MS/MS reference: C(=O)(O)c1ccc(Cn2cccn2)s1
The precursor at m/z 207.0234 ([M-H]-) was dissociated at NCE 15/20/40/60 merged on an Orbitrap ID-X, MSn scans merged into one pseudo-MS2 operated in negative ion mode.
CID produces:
44.9979 8% [CHO2-]; 67.0299 100% [C3H3N2-]; 75.0030 11%; 82.9960 11% [C4H3S-]
94.9960 3% [C5H3S-]; 118.9929 23%; 163.0333 49% [C8H7N2S-]; 207.0227 2% [C9H7N2O2S-]
